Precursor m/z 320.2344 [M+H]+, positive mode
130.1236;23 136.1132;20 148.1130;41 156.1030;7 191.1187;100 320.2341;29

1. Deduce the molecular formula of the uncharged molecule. C18H29N3O2
2. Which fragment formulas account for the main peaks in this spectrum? 191.1187 C11H15N2O+; 148.1130 C10H14N+; 130.1236 C7H16NO+
3. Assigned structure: Cc1ccc(CNC(=O)N2CCC(C)(CO)CC2)c(N(C)C)c1
4. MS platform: Bruker timsTOF Pro 2
5. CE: 20 eV
6. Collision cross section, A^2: 183.8
